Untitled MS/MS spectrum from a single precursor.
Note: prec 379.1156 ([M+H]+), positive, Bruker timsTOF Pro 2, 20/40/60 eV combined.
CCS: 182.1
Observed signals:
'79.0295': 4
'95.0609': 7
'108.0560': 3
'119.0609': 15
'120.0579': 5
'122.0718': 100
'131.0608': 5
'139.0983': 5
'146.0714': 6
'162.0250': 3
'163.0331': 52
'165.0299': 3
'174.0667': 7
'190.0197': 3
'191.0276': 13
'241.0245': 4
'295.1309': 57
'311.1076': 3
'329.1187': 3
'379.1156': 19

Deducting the [M+H]+ adduct from the precursor gives 379.1156 - 1.0073 = 378.1083 Da.
Entry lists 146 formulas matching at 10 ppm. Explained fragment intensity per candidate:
C13H17F3N6O2S -0.7 ppm, 100%
C10H16ClFN10O3 +1.0 ppm, 100%
C14H21F2N4O2PS -2.0 ppm, 100%
C16H16F2N6OS +2.3 ppm, 100%
C15H21ClF2N4OS -2.5 ppm, 100%
Peak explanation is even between C16H16F2N6OS and C13H17F3N6O2S. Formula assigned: C16H16F2N6OS (+2.3 ppm, RDBE 11).
Interpreting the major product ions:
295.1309 C15H15N6O+, loss of CH2F2S
191.0276 C9H7N2OS+, loss of C7H10F2N4
174.0667 C9H8N3O+, loss of C7H9F2N3S
122.0718 C6H8N3+, loss of C10H9F2N3OS
119.0609 C7H7N2+, loss of C9H10F2N4OS
Proposed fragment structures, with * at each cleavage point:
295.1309 *c1nc2ccccc2n1CC(=O)NCCNc1cnccn1
191.0276 *Sc1nc2ccccc2n1CC(*)=O
174.0667 *NC(=O)Cn1c(*)nc2ccccc21
122.0718 *CCNc1cnccn1
Conclusion: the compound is C(=O)(Cn1c(SC(F)F)nc2ccccc21)NCCNc1cnccn1, formula C16H16F2N6OS.
